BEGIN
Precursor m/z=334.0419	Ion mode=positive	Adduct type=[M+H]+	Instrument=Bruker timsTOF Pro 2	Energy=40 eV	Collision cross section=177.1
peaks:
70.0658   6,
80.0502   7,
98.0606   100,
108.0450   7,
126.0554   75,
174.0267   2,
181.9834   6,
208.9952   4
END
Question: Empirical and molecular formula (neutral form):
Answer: C15H12ClN3O2S
Question: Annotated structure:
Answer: O=C1CC(c2nc(-c3sc4ccccc4c3Cl)no2)CCN1
Question: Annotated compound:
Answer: 4-[3-(3-chloro-1-benzothiophen-2-yl)-1,2,4-oxadiazol-5-yl]piperidin-2-one
